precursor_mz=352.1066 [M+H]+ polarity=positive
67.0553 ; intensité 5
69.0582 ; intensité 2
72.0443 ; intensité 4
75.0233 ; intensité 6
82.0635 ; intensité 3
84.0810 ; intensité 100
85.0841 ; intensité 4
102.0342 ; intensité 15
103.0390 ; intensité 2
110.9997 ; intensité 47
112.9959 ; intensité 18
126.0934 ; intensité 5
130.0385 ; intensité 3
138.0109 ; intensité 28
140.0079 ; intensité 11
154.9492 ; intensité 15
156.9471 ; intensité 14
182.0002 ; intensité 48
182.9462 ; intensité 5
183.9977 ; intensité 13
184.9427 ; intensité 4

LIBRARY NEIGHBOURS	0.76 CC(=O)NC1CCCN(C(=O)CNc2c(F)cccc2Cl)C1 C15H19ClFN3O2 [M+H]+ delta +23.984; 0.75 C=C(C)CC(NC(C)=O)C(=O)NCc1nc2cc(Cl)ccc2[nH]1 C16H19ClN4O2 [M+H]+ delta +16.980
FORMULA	C16H18ClN3O4
FRAGMENTS	182.0002 C8H5ClNO2+, 138.0109 C7H5ClN+, 84.0810 C5H10N+
DIAGNOSTIC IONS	84.0810 = tetrahydropyridinium (piperidine type)
SMILES	CC(=O)N1CCC(NC(=O)Cn2c(=O)oc3cc(Cl)ccc32)CC1
NAME	N-(1-acetylpiperidin-4-yl)-2-(6-chloro-2-oxo-2,3-dihydro-1,3-benzoxazol-3-yl)acetamide
INSTRUMENT	Bruker timsTOF Pro 2
COLLISION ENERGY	60 eV
CCS	176.5
